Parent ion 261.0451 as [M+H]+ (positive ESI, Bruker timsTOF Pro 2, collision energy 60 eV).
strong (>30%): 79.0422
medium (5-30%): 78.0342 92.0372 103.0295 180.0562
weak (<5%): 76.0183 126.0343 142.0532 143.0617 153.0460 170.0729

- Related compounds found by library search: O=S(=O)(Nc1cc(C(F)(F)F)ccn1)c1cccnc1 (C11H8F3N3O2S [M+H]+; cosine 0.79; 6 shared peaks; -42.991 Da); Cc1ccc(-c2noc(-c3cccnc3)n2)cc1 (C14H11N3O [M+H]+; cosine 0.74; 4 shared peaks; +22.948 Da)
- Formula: C11H8N4O2S
- MS2 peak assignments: 103.0295 C6H3N2+; 92.0372 C5H4N2+; 79.0422 C5H5N+; 78.0342 C5H4N+; 76.0183 C5H2N+
- Output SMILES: N#Cc1ccnc(NS(=O)(=O)c2cccnc2)c1
